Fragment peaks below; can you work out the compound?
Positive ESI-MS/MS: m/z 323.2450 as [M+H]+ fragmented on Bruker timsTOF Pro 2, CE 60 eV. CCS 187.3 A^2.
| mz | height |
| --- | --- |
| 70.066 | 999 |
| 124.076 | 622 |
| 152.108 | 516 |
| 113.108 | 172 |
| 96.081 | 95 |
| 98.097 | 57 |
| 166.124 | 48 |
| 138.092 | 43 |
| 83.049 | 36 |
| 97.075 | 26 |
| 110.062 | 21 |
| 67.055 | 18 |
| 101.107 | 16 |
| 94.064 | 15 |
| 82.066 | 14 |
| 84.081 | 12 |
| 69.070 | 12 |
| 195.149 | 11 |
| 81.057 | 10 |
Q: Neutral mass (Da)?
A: 322.2369
Q: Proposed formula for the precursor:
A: C17H31N4O2+
Q: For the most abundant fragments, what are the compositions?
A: 152.108 C9H14NO+; 124.076 C7H10NO+; 113.108 C6H13N2+; 96.081 C6H10N+; 70.066 C4H8N+
Q: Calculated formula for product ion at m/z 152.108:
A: C9H14NO+
Q: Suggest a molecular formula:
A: C17H30N4O2
Q: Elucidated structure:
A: N1(CC(=O)N2CCN(C)CC2)CCC(NC(=O)C2CCC2)CC1
